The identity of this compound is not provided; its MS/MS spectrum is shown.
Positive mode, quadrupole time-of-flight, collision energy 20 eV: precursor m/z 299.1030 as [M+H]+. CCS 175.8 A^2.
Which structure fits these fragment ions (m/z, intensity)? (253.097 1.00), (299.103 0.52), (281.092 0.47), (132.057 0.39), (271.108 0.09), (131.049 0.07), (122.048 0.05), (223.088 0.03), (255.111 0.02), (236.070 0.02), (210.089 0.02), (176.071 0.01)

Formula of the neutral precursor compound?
C16H14N2O4
Structure, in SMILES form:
O=C(NC1COc2ccccc2C1)c1ccc(C(=O)O)nc1
